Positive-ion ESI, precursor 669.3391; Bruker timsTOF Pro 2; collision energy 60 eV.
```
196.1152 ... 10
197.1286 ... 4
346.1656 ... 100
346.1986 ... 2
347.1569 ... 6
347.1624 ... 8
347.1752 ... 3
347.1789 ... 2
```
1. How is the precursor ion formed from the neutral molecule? [2M+Na]+
2. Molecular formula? C18H21N5O
3. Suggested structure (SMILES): Cc1cc(C)n(CC2CCCN2C(=O)c2ccc(C#N)c(C)n2)n1
